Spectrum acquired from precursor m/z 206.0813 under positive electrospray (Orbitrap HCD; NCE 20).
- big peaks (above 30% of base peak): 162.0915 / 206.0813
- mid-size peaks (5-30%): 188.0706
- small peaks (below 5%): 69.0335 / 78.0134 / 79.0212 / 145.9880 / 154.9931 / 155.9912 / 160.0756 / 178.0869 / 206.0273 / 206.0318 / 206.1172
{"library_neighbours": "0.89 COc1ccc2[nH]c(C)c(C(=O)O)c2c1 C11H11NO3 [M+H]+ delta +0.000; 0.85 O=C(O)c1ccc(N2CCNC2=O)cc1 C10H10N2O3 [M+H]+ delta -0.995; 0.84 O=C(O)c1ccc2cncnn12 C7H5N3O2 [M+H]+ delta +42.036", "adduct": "[M+H]+", "candidate_formulas": "C11H11NO3 (+0.6 ppm), C9H13F2NS (+1.7 ppm), C6H12ClN5O (+4.8 ppm), C8H12FNO4 (-4.9 ppm)", "formula": "C11H11NO3", "smiles": "O=C(O)c1ccc(N2CCCC2=O)cc1"}
